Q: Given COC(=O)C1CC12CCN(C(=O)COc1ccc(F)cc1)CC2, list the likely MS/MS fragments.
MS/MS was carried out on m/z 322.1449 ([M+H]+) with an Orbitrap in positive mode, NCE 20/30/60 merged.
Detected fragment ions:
(93.0696,32)[C7H9+] (97.0444,19)[C6H6F+] (109.0646,41)[C7H9O+]
(120.0805,16)[C8H10N+] (125.0395,17)[C7H6FO+] (138.0913,43)[C8H12NO+]
(150.0913,15)[C9H12NO+] (178.0862,100)[C10H12NO2+] (182.0612,18)[C9H9FNO2+]
(262.1234,31)[C15H17FNO2+] (290.1185,48)[C16H17FNO3+] (322.1447,61)[C17H21FNO4+]
